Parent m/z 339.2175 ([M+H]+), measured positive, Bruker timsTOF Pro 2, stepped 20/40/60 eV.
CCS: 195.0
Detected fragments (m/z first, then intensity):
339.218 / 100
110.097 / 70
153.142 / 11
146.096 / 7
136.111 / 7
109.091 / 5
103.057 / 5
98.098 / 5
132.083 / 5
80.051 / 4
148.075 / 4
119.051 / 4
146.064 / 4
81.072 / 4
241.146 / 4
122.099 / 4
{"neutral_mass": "338.2107", "precursor_ion": "C20H27N4O+", "fragments": "146.096 C10H12N+; 132.083 C9H10N+; 119.051 C8H7O+; 110.097 C7H12N+; 109.091 C7H11N+; 98.098 C6H12N+; 81.072 C6H9+; 80.051 C5H6N+", "formula": "C20H26N4O", "rdbe": "10", "groups": "amide, tertiary amine, benzene ring, piperidine, pyrrolidine, imidazole", "name": "8-{4-[(1H-imidazol-1-yl)methyl]benzoyl}-1-methyl-1,8-diazaspiro[4.5]decane", "smiles": "CN1CCCC12CCN(C(=O)c1ccc(Cn3ccnc3)cc1)CC2"}
